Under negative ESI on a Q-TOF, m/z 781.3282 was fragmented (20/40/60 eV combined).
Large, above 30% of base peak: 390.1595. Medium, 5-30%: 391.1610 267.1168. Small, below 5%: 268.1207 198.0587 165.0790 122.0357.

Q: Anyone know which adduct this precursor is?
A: [2M-H]-
Q: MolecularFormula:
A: C18H25N5O3S
Q: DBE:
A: 9
Q: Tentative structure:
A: CC(C)c1ccc(S(=O)(=O)N2CCN(C(=O)CCc3nnc[nH]3)CC2)cc1
